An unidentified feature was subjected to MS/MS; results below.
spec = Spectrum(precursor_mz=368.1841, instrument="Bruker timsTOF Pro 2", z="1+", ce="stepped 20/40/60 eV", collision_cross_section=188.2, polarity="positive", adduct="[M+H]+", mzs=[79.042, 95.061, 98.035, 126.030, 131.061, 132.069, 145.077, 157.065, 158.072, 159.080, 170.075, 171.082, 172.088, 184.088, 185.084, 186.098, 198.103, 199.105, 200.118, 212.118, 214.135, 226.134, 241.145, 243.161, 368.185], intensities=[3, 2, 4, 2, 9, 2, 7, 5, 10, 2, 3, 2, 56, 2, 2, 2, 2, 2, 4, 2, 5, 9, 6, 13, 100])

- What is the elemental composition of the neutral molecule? C18H21N7O2
- What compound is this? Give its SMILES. CC1(C)Cc2c(cnn2-c2ccncc2)CN(C(=O)Cn2cn[nH]c2=O)C1
